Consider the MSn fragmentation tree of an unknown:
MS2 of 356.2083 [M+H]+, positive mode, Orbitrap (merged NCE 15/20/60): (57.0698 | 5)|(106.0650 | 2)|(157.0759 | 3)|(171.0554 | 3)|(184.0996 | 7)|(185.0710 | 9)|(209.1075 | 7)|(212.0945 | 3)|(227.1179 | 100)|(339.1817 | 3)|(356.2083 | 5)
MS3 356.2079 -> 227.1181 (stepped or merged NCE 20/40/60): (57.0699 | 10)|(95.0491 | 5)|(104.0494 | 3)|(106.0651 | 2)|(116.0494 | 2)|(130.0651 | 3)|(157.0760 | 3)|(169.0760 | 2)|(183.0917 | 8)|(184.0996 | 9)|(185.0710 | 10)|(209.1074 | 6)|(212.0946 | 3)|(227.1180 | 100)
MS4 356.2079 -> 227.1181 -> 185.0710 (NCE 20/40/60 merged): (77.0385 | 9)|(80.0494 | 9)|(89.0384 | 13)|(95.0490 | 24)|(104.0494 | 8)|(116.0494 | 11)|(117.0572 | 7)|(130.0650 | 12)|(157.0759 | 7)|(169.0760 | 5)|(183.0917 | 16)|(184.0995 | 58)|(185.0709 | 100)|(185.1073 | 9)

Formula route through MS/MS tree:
C19H26N5O2+ -(C5H11N3O)-> C14H15N2O+ -(C3H6)-> C11H9N2O+
{"formula": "C19H25N5O2", "smiles": "CC(C)(C)c1nn(-c2ccccc2)cc1C(=O)NC1CCN(C(N)=O)C1"}
